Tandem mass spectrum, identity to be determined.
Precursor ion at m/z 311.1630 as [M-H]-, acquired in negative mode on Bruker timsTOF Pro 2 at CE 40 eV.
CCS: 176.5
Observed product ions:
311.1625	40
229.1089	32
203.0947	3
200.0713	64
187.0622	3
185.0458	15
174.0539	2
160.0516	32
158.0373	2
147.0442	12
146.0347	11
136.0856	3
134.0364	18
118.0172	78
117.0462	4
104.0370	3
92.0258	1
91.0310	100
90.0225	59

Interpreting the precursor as [M-H]- gives M = 311.1630 + 1.0073, i.e. 312.1703 Da.
Filtering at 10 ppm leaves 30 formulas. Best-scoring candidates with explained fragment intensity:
C8H22ClFN10 +0.4 ppm, 78%
C16H20N6O +1.3 ppm, 99%
C15H24N2O5 +5.6 ppm, 85%
Top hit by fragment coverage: C16H20N6O [+1.3 ppm, RDBE 10]
The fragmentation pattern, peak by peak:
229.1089 C12H13N4O-, loss of C4H6N2
200.0713 C10H8N4O-, loss of C6H11N2
160.0516 C8H6N3O-, loss of C8H13N3
146.0347 C7H4N3O-, loss of C9H15N3
134.0364 C6H4N3O-, loss of C10H15N3
117.0462 C7H5N2-, loss of C9H14N4O
104.0370 C6H4N2-, loss of C10H15N4O
91.0310 C5H3N2-, loss of C11H16N4O
90.0225 C5H2N2-, loss of C11H17N4O
The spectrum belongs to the C16H20N6O compound CCN1CCN(C(=O)c2cc(C#N)c[nH]2)CC1c1nccn1C.
